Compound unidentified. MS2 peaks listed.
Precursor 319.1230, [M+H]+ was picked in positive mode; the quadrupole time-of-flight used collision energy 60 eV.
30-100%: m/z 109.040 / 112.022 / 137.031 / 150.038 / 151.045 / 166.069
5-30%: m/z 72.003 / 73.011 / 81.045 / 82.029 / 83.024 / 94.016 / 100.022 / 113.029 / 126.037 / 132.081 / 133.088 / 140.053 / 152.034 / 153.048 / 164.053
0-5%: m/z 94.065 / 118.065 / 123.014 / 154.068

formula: C15H18N4O2S
smiles: COc1ccc(C(=O)N2CCCC(c3nc(C)cs3)C2)nn1
name: 3-methoxy-6-[3-(4-methyl-1,3-thiazol-2-yl)piperidine-1-carbonyl]pyridazine
